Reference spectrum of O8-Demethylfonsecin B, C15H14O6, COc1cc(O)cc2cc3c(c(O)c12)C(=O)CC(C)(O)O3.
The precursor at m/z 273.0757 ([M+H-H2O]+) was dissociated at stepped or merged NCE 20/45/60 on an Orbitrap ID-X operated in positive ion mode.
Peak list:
162.032	5	C9H6O3+
176.047	2	C10H8O3+
190.027	6	C10H6O4+
201.055	6	C12H9O3+
202.063	2	C12H10O3+
218.022	5	C11H6O5+
229.050	2	C13H9O4+
230.058	10	C13H10O4+
258.053	95	C14H10O5+
273.076	100	C15H13O5+
